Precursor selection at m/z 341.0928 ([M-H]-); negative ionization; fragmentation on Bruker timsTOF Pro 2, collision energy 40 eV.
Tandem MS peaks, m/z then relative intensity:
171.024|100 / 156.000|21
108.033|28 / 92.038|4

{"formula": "C13H18N4O5S", "smiles": "CS(=O)(=O)c1ccc(NC(=O)NCC(=O)N2CCOCC2)cn1"}
